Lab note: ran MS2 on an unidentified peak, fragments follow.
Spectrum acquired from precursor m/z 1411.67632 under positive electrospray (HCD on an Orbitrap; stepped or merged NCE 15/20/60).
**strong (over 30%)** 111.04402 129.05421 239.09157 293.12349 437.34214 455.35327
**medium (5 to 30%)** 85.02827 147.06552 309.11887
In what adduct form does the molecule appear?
[M+H]+
What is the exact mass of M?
1410.6667
State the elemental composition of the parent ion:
C66H107O32+
Label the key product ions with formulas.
293.12349 C12H21O8+, 147.06552 C6H11O4+, 129.05421 C6H9O3+, 111.04402 C6H7O2+, 85.02827 C4H5O2+
Q: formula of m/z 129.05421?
C6H9O3+
What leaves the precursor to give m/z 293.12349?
C54H86O24
Which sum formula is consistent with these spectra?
C66H106O32
How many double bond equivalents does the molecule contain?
14
Identify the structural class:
Terpene glycosides
Groups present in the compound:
carboxylic acid, ester, alcohol, glycoside
Structure, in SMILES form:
CC1OC(OC2C(C)OC(OC3C(OC(=O)C45CCC(C)(C)CC4C4=CCC6C7(C)CCC(OC8OC(C(=O)O)C(O)C(O)C8OC8OC(CO)C(O)C(OC9OC(C)C(O)C(O)C9O)C8O)C(C)(CO)C7CCC6(C)C4(C)CC5)OC(CO)C(O)C3O)C(O)C2O)C(O)C(O)C1O
